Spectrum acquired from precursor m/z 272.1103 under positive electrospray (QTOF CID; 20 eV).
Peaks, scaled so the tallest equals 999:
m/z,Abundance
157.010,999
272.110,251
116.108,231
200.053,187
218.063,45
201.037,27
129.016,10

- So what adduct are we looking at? [M+H]+
- What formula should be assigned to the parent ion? C13H16F2NO3+
- Dominant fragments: 218.063 C9H10F2NO3+; 200.053 C9H8F2NO2+; 157.010 C7H3F2O2+; 116.108 C6H14NO+
- Which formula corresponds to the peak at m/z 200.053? C9H8F2NO2+
- Proposed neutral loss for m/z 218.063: C4H6
- Write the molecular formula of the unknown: C13H15F2NO3
- Functional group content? amide, phenol, benzene ring, aryl fluoride
- What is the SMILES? CC1CCOCCN1C(=O)c1cc(F)c(O)c(F)c1
- What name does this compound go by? 2,6-difluoro-4-(5-methyl-1,4-oxazepane-4-carbonyl)phenol
